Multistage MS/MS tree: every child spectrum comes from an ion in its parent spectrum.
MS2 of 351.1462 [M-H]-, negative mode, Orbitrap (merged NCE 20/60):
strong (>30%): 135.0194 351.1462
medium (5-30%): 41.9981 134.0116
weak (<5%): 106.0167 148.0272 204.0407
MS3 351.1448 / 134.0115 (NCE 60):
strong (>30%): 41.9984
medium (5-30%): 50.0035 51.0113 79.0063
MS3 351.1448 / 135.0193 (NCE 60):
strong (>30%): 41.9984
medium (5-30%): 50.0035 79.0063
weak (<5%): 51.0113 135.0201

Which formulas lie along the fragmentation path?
C19H19N4O3-, minus C13H17N2O gives C6H2N2O2-
C19H19N4O3-, minus C13H16N2O gives C6H3N2O2-
Formula: C19H20N4O3
Smiles: Cc1cccc(N2CCN(C(=O)c3ccc4oc(=O)[nH]c4n3)CC2)c1C
